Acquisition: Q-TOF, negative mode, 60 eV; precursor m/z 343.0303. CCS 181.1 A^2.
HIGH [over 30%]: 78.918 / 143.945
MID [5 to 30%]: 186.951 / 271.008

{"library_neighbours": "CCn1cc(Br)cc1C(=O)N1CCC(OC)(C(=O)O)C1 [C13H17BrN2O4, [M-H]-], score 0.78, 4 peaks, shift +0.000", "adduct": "[M-H]-", "formula": "C13H17BrN2O4", "fragments": "271.008 C10H12BrN2O2-; 186.951 C5H4BrN2O-; 143.945 C4H3BrN-; 78.918 Br-", "smiles": "O=C(O)CCN(C(=O)c1cc(Br)c[nH]1)C1CCOCC1"}
